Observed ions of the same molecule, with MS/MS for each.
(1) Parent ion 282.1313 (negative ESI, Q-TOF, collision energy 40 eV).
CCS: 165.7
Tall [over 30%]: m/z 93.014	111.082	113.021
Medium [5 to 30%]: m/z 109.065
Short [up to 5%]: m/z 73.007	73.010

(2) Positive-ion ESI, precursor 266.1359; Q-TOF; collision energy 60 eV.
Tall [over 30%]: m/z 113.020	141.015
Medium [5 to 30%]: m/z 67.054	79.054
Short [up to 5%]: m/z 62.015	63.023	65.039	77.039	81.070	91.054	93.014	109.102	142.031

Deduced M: 283.1386 from 282.1313 as [M-H]-, 283.1392 from 266.1359 as [M+H-H2O]+.
Which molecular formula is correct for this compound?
C15H19F2NO2
Annotate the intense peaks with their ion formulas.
from the [M+H-H2O]+ precursor, 141.015 C7H3F2O+, 113.020 C6H3F2+, 81.070 C6H9+, 79.054 C6H7+, 67.054 C5H7+
Give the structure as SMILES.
CC1(CNC(=O)c2cccc(F)c2F)CCCCC1O
Which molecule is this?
2,3-difluoro-N-[(2-hydroxy-1-methylcyclohexyl)methyl]benzamide
